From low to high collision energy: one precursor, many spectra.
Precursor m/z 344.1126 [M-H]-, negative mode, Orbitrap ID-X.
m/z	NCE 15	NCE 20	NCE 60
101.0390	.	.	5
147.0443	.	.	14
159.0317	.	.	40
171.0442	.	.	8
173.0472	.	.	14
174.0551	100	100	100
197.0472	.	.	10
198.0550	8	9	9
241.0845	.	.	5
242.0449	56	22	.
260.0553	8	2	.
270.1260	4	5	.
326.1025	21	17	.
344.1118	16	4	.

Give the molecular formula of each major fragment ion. 326.1025 C18H16NO5-, 242.0449 C13H8NO4-, 174.0551 C10H8NO2-, 159.0317 C9H5NO2-, 147.0443 C9H7O2-. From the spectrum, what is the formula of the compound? C18H19NO6. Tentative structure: CC1=C(C(=O)OCC2CCCO2)C2(O)C(=O)c3ccccc3C2(O)N1.
